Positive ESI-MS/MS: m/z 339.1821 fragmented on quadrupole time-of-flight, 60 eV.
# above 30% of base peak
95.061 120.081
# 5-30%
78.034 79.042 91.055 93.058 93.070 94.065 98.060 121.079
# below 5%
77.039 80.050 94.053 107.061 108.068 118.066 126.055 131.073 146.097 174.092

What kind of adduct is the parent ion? [M+H]+. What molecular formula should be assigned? C19H22N4O2. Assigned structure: c1cc(N2CC(C(=O)NCCNc3ccncc3)CC2=O)ccc1C.
